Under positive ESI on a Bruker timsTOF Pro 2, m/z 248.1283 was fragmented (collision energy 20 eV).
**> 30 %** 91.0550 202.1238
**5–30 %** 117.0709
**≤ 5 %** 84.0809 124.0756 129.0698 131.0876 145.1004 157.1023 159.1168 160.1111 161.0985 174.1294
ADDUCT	[M+H]+
NEUTRAL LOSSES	CH2O2 (formic acid (or H2O + CO)) to 202.1238
FORMULA	C14H17NO3
SMILES	O=C(O)C(=O)N1CCC(Cc2ccccc2)CC1
NAME	2-(4-benzylpiperidin-1-yl)-2-oxoacetic acid
